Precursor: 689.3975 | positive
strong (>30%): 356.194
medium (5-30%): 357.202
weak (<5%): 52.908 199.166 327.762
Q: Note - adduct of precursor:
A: [2M+Na]+
Q: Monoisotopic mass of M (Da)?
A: 333.2052
Q: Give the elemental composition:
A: C18H27N3O3
Q: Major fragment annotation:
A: 356.194 C18H27N3NaO3+
Q: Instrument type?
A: Bruker timsTOF Pro 2
Q: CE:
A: stepped 20/40/60 eV
Q: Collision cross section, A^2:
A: 246.9
